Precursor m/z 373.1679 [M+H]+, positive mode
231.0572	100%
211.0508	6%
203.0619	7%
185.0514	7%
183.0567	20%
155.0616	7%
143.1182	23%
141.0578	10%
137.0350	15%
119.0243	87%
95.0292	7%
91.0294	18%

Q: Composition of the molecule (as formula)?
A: C19H21FN4O3
Q: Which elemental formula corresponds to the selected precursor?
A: C19H22FN4O3+
Q: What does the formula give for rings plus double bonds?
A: 11
Q: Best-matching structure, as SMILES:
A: O=C(Nc1ccc(Oc2cccc(F)c2)nc1)N1CCN2CCOCC2C1
Q: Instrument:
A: Bruker timsTOF Pro 2
Q: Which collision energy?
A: 60 eV
Q: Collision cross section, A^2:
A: 198.4
